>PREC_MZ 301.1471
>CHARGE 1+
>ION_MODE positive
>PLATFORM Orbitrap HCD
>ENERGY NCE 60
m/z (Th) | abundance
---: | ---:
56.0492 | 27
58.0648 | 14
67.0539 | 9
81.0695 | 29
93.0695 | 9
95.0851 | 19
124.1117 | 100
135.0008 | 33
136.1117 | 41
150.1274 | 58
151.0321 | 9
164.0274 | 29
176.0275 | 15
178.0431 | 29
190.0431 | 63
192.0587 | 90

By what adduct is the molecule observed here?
[M+H]+
Possible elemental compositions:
C12H25FO5S (-2.8 ppm), C16H20N4S (-3.5 ppm), C16H17FN4O (+3.9 ppm), C9H25N4O3PS (+4.4 ppm); 16 CHNOPSFCl formulas within 5 ppm
Give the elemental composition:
C16H20N4S
Product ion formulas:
192.0587 C9H10N3S+; 190.0431 C9H8N3S+; 150.1274 C10H16N+; 136.1117 C9H14N+; 124.1117 C8H14N+
Annotated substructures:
tertiary amine, pyrrolidine, thiophene, pyrimidine
What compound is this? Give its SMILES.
c1nc(N2CC(N3CC4CCCC4C3)C2)c2ccsc2n1
